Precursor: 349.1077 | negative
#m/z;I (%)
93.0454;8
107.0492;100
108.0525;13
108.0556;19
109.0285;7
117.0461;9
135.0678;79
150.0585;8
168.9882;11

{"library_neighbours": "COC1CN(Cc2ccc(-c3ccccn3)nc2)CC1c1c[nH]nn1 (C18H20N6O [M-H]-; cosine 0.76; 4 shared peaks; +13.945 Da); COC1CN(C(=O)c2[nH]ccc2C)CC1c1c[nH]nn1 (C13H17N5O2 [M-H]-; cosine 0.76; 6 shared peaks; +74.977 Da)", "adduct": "[M-H]-", "candidate_formulas": "C16H19ClN4O3 (+1.2 ppm), C17H19F5S (+6.3 ppm), C15H24FO4PS (+9.4 ppm); 99 CHNOPSFCl formulas within 10 ppm", "formula": "C16H19ClN4O3", "groups": "methoxy; tertiary amine; benzene ring; pyrrolidine; aryl chloride", "smiles": "COC1CN(Cc2cc(Cl)c3c(c2)OCCO3)CC1c1c[nH]nn1", "instrument": "Bruker timsTOF Pro 2", "collision_energy": "60 eV", "ccs": "191.9"}
